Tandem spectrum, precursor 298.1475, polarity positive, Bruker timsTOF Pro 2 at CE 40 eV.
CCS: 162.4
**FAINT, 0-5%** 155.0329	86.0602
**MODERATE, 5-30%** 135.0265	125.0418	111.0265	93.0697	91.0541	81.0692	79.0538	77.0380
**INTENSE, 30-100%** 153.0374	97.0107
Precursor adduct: [M+H]+
Calculated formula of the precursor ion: C15H24NO3S+
Determine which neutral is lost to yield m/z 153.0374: C7H15NO2
Candidate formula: C15H23NO3S
Any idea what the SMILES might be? O=C(CCCc1cccs1)NC1(CCO)CCOCC1
